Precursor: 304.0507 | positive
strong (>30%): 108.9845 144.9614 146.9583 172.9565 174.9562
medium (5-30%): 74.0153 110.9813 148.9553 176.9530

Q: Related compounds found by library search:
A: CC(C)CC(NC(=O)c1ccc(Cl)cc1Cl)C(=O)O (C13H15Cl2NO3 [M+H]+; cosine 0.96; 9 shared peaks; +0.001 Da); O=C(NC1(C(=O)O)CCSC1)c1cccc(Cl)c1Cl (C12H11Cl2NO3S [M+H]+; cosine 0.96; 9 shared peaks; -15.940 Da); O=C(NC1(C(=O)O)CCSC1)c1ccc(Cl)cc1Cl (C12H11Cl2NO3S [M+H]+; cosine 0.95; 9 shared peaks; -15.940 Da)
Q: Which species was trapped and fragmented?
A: [M+H]+
Q: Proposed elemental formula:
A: C13H15Cl2NO3
Q: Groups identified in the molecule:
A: ester; amide; methoxy; benzene ring; aryl chloride
Q: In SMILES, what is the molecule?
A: COC(=O)C(NC(=O)c1ccc(Cl)cc1Cl)C(C)C
Q: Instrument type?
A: Bruker timsTOF Pro 2
Q: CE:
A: 60 eV
Q: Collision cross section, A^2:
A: 161.1
